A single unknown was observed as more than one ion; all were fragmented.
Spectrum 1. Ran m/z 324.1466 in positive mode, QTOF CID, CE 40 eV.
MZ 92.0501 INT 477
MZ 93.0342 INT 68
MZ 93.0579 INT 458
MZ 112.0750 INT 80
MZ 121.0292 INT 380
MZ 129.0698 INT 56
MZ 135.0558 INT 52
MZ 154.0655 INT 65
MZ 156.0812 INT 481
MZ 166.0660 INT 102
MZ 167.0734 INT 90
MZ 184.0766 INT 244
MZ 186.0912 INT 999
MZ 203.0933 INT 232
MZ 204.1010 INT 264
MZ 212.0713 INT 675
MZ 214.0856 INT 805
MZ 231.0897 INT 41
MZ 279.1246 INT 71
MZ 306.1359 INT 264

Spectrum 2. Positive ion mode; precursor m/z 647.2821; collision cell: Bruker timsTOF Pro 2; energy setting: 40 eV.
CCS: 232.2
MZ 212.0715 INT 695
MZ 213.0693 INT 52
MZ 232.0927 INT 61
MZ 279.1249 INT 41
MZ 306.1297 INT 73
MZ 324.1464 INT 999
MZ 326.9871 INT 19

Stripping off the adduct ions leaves 323.1393 from 324.1466 as [M+H]+; 323.1374 from 647.2821 as [2M+H]+.
formula	C17H17N5O2
fragments	from the [M+H]+ precursor, 214.0856 C13H12NO2+; 212.0713 C13H10NO2+; 186.0912 C12H12NO+; 156.0812 C11H10N+; 92.0501 C6H6N+
smiles	Cc1nc(NC(=O)c2cccc(OCc3cccnc3)c2)nn1C
